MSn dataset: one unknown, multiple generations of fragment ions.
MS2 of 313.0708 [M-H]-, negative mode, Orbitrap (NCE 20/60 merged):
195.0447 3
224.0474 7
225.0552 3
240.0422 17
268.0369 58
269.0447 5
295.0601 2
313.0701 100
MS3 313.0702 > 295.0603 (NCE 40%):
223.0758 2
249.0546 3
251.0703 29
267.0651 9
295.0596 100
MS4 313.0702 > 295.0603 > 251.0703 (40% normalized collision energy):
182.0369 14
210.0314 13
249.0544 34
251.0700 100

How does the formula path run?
C17H13O6- -(H2O)-> C17H11O5- -(CO2)-> C16H11O3-
Formula	C17H14O6
Class	Benzenoids > Anthracenes > Anthraquinones
Smiles	CC(O)Cc1cc(O)c2c(c1)C(=O)c1cc(O)cc(O)c1C2=O
Name	1,3,8-trihydroxy-6-[(2S)-2-hydroxypropyl]anthracene-9,10-dione
Reported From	Penicillium restrictum, Penicillium oxalicum, Echinaster echinophorus, among others
